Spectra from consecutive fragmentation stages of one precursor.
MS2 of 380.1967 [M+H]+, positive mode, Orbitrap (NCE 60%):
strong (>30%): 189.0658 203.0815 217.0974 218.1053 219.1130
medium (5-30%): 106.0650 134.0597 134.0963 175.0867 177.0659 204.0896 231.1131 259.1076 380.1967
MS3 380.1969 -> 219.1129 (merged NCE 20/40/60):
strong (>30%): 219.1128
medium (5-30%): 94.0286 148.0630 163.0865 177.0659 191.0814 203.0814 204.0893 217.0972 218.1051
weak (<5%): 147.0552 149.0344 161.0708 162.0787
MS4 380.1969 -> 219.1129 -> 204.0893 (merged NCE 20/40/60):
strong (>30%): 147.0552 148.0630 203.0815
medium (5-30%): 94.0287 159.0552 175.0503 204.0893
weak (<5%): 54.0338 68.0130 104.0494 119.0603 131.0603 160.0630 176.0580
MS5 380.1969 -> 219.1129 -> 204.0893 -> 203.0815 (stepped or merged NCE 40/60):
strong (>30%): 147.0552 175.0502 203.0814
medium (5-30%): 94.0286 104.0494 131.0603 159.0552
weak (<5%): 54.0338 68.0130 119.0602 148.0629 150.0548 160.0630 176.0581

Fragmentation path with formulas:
C22H26N3O3+ -(C10H11NO)-> C12H15N2O2+ -(CH3)-> C11H12N2O2+ -(H)-> C11H11N2O2+
formula: C22H25N3O3
smiles: CCc1ccc(NC(=O)Cn2c(C(C)C)nc3cc4c(cc32)OCCO4)cc1
